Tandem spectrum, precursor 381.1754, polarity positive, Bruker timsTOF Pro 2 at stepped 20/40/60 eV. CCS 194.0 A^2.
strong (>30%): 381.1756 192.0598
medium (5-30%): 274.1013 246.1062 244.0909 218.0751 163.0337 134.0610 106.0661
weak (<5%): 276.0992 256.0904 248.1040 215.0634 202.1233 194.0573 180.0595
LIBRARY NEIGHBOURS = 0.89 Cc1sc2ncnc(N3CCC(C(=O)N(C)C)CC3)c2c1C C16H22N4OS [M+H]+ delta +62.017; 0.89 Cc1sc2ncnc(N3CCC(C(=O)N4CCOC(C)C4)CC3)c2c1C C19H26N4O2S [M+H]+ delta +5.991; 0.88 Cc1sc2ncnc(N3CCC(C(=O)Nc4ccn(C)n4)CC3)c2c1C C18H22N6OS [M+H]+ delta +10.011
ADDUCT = [M+H]+
FORMULA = C21H24N4OS
FRAGMENTS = 274.1013 C14H16N3OS+; 246.1062 C13H16N3S+; 244.0909 C13H14N3S+; 218.0751 C11H12N3S+; 192.0598 C9H10N3S+; 163.0337 C8H7N2S+; 134.0610 C8H8NO+; 106.0661 C7H8N+
GROUPS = amide; benzene ring; piperidine; thiophene; pyrimidine
SMILES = Cc1sc2ncnc(N3CCC(C(=O)N(C)c4ccccc4)CC3)c2c1C
